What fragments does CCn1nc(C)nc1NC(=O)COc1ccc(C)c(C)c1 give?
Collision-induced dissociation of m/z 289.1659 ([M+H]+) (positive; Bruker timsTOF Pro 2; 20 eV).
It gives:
289.1665	999	C15H21N4O2+
271.1560	40	C15H19N4O+
168.1004	83
167.0932	87	C7H11N4O+
153.0774	223	C6H9N4O+
139.0983	337	C6H11N4+
135.0809	34	C9H11O+
127.0983	466	C5H11N4+
126.0903	27
111.0669	71	C4H7N4+
99.0669	38	C3H7N4+
Collision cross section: 171.8
